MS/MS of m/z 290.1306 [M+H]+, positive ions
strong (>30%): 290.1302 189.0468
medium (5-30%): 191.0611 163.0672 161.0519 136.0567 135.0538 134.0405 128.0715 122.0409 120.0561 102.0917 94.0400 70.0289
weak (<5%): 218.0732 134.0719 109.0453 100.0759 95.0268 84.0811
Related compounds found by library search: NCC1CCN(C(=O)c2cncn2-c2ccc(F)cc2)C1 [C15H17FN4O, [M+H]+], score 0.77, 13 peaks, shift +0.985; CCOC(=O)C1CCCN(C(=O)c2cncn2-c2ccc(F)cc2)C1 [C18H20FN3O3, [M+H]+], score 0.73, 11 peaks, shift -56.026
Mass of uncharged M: 289.1227
Candidate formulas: C10H19F4N3S (-0.9 ppm), C15H16FN3O2 (+2.3 ppm), C13H21FNO3P (-3.4 ppm); 25 CHNOPSFCl formulas within 10 ppm
Empirical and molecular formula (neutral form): C15H16FN3O2
What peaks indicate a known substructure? 109.0453 = fluorobenzyl, 100.0759 = methylene-morpholinium
Predicted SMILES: O=C(c1cncn1-c1ccc(F)cc1)N1CCOC(C)C1
Which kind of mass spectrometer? Bruker timsTOF Pro 2
CE: 40 eV
Collision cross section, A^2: 166.2
